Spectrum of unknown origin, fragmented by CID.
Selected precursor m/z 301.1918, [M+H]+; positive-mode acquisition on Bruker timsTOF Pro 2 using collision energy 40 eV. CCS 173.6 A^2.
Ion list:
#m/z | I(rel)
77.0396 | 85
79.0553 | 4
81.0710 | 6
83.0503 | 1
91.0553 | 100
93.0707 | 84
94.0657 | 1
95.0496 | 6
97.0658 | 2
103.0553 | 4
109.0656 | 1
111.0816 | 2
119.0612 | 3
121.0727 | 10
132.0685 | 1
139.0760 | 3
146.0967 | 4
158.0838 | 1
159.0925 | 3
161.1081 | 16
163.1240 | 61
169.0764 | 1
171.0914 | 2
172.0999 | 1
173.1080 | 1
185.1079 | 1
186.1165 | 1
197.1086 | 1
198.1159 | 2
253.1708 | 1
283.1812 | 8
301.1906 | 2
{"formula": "C18H24N2O2", "smiles": "C1(C(=O)Nc2ccccc2N2CCCC2)CC12CCOCC2"}
